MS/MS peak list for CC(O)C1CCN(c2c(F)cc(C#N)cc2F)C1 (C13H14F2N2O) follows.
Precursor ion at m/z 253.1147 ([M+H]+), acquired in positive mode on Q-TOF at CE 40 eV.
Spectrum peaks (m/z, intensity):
100.019 (41)
120.025 (63)
127.030 (38)
145.020 (74)
147.036 (36)
148.031 (51)
155.038 (47)
165.026 (1000)
167.042 (753)
173.027 (112)
173.051 (67)
179.042 (75)
181.058 (23)
193.057 (118)
205.058 (461)
235.106 (79)
